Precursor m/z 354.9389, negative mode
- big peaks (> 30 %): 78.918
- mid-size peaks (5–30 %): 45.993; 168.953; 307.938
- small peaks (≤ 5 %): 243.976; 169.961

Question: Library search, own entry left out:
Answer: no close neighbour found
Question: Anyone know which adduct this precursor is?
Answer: [M-H]-
Question: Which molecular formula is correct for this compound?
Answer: C12H9BrN2O4S
Question: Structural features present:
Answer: aniline nitrogen; nitro; sulfonamide; benzene ring; aryl bromide
Question: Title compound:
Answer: N-(4-bromophenyl)-2-nitrobenzenesulfonamide
Question: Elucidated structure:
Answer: O=[N+]([O-])c1ccccc1S(=O)(=O)Nc1ccc(Br)cc1
Question: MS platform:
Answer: Orbitrap ID-X
Question: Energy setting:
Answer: NCE 60
